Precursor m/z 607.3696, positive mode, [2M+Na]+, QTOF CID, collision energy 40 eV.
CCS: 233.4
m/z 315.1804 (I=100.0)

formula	C15H24N4O2
rdbe	6
